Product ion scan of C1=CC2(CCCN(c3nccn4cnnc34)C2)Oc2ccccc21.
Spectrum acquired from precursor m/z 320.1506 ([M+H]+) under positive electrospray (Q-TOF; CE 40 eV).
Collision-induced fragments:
91.054   16; 107.049   18; 121.051   33; 129.070   15; 136.062   28; 144.057   12; 147.067   12; 148.062   100; 157.065   36; 185.070   37; 185.094   13; 186.091   28; 202.110   26; 210.091   13; 213.101   12; 237.080   16
Collision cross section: 169.8
